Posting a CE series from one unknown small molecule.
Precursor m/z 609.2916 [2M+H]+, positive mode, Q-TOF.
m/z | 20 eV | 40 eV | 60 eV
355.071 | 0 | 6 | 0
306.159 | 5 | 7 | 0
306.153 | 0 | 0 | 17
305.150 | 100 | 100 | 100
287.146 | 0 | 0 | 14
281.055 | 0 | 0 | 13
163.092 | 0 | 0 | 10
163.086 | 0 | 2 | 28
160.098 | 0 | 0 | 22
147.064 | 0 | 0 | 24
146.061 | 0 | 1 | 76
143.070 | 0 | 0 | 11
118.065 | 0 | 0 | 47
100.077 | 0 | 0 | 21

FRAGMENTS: 305.150 C16H21N2O4+, 163.086 C9H11N2O+, 160.098 C7H14NO3+, 146.061 C9H8NO+, 143.070 C7H11O3+, 118.065 C8H8N+, 100.077 C5H10NO+
FORMULA: C16H20N2O4
SMILES: O=C(O)CC1(NC(=O)C2CC2c2cccnc2)CCCOC1
NAME: rac-2-{3-[(1R,2R)-2-(pyridin-3-yl)cyclopropaneamido]oxan-3-yl}acetic acid
